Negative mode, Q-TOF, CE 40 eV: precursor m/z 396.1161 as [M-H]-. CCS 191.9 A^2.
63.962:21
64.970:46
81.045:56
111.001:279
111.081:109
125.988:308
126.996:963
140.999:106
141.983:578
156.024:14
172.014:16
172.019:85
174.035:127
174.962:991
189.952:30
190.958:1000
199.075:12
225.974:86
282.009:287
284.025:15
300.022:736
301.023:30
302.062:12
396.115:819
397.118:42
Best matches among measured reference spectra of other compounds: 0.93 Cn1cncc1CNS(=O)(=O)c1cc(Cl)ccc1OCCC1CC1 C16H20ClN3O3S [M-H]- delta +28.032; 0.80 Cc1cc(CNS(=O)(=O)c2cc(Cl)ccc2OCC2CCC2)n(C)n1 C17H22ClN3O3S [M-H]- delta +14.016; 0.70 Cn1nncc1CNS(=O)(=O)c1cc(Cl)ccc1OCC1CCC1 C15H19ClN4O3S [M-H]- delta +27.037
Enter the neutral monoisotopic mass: 397.1227
What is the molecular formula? C18H24ClN3O3S
Q: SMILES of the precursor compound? c1ncn(C)c1CNS(=O)(=O)c1cc(Cl)ccc1OCC1CCCCC1
